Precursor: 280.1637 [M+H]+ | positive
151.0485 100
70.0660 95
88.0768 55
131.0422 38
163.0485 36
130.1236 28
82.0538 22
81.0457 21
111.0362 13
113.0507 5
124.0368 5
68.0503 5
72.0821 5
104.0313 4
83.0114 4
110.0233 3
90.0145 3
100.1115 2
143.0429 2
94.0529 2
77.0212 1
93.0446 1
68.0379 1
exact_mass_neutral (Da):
279.1558
So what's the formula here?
C12H20F3N3O
Fragment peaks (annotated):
163.0485 C6H6F3N2+; 151.0485 C5H6F3N2+; 130.1236 C7H16NO+; 113.0507 C5H6FN2+; 88.0768 C4H10NO+; 82.0538 C4H6N2+; 70.0660 C4H8N+; 68.0503 C4H6N+
Fragment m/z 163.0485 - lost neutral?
C6H15NO
Library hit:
1-[(propan-2-yl)({[1-(2,2,2-trifluoroethyl)-1H-imidazol-2-yl]methyl})amino]propan-2-ol
Q: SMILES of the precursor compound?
CC(O)CN(Cc1nccn1CC(F)(F)F)C(C)C
Instrument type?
Bruker timsTOF Pro 2
CE:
60 eV
CCS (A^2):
158.1
